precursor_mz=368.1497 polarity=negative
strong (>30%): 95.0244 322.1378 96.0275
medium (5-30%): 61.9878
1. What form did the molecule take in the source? [M+Cl]-
2. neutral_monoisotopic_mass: 333.1801
3. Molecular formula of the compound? C16H23N5O3
4. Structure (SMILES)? Cc1cn2c3c(=O)n(CCC(C)C)c(=O)n(C)c3nc2n1CCO
5. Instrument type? Orbitrap ID-X
6. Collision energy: NCE 15/20/60 merged
